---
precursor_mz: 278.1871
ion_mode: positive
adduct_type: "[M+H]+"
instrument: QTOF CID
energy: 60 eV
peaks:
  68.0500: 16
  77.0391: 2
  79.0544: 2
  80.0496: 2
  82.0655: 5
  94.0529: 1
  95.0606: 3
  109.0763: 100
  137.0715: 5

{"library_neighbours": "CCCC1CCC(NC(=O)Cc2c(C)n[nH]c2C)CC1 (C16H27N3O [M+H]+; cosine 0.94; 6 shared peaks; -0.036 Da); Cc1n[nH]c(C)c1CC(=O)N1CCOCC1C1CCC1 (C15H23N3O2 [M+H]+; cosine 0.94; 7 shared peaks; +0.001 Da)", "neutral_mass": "277.1790", "formula": "C15H23N3O2", "fragments": "137.0715 C7H9N2O+, 109.0763 C6H9N2+, 82.0655 C5H8N+, 68.0500 C4H6N+", "groups": "amide, morpholine, pyrazole", "smiles": "N1(C(=O)Cc2cn(C)nc2C)CCOCC1C1CCC1"}
